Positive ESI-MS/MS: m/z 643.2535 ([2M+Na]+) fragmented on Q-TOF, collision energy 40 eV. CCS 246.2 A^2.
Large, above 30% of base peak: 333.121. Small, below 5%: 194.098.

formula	C18H18N2O3
precursor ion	C36H36N4NaO6+
fragments	333.121 C18H18N2NaO3+
smiles	O=C(Cc1ccccc1[N+](=O)[O-])Nc1cccc2c1CCCC2
